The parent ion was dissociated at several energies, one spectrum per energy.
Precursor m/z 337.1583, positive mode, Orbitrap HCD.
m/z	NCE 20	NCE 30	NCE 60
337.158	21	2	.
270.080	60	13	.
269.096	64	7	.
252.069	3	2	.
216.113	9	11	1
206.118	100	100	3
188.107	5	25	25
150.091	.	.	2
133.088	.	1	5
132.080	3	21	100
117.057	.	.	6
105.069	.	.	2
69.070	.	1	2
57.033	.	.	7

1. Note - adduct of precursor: [M+H]+
2. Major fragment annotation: 269.096 C12H17N2O3S+; 188.107 C12H14NO+; 132.080 C9H10N+
3. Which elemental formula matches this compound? C17H24N2O3S
4. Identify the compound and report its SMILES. CCC(=O)N1CCc2cc(C)c(S(=O)(=O)NC3CCCC3)cc21
5. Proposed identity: N-CYCLOPENTYL-5-METHYL-1-PROPANOYL-2,3-DIHYDRO-1H-INDOLE-6-SULFONAMIDE
